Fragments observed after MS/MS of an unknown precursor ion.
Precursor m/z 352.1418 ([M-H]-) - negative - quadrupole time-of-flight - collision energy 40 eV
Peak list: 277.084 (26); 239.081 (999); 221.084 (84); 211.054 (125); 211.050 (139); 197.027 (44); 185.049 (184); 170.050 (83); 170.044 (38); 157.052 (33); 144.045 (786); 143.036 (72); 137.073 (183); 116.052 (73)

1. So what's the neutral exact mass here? 353.1488
2. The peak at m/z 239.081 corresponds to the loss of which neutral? C4H7N3O
3. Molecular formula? C18H19N5O3
4. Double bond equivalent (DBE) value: 12
5. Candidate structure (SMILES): Cn1cc(C2CN(C(=O)c3cc(O)nc4ccccc34)CC2OC)nn1
